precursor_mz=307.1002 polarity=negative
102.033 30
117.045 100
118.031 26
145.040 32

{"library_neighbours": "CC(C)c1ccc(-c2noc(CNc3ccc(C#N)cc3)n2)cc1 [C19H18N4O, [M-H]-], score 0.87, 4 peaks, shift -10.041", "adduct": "[M-H]-", "candidate_formulas": "C17H13FN4O (+0.4 ppm), C19H17ClN2 (-1.8 ppm), C7H19F3N6S2 (+3.3 ppm), C14H14F2N4O2 (-3.3 ppm), C11H17F5O4 (+9.0 ppm); 45 CHNOPSFCl formulas within 10 ppm", "formula": "C17H13FN4O", "fragments": "145.040 C8H5N2O-; 117.045 C7H5N2-; 102.033 C7H4N-", "smiles": "Cc1ccc(-c2noc(CNc3ccc(C#N)cc3)n2)cc1F", "instrument": "Bruker timsTOF Pro 2", "collision_energy": "40 eV", "ccs": "203.2"}
